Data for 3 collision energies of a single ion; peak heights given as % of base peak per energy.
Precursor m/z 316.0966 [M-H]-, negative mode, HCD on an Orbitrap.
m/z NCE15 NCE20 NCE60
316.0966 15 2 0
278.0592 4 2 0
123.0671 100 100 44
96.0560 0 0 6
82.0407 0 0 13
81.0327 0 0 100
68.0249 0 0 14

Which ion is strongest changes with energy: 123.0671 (C5H7N4-) at the low end, 81.0327 (C3H3N3-) at the high end.
Question: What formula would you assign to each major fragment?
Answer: 123.0671 C5H7N4-, 82.0407 C3H4N3-, 81.0327 C3H3N3-, 68.0249 C2H2N3-
Question: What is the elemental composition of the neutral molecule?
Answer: C15H16ClN5O
Question: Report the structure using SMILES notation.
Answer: O=C(NC1CCc2c(Cl)cccc21)N1CCn2cnnc2C1
